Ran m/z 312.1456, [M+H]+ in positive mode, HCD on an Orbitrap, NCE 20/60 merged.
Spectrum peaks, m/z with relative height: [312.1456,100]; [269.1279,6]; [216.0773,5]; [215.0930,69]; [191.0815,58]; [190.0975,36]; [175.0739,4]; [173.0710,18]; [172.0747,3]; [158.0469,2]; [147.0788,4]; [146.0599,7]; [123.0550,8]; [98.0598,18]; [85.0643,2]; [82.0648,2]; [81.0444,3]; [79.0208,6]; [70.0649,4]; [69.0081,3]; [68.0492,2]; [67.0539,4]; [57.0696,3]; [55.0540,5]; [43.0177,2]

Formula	C16H17N5O2
Smiles	[nH]1c(Nc2nc(C)c3ccc(OC)cc3n2)nc(=O)c(C)c1C
